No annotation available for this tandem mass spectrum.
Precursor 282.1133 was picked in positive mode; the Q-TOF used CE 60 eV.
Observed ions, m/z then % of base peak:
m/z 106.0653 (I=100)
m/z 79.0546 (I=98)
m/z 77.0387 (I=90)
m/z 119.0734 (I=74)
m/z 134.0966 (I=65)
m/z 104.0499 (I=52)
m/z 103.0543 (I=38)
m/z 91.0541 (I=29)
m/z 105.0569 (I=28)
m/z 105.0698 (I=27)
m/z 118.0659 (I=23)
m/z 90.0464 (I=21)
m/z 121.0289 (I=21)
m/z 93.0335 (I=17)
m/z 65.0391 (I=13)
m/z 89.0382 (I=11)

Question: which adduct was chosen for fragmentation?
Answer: [M+H-NH3]+
Question: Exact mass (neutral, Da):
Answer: 298.1317
Question: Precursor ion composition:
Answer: C17H16NO3+
Question: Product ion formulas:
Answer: 134.0966 C9H12N+, 119.0734 C8H9N+, 106.0653 C7H8N+, 79.0546 C6H7+, 77.0387 C6H5+
Question: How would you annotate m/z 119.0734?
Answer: C8H9N+
Question: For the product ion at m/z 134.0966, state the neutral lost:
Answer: C8H4O3
Question: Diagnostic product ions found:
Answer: 91.0541 = benzyl/tropylium; 77.0387 = phenyl
Question: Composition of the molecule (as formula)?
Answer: C17H18N2O3
Question: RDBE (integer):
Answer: 10
Question: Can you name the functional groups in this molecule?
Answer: amide, benzene ring
Question: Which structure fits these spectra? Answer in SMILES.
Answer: CCc1cccc(NC(=O)COc2ccccc2C(N)=O)c1
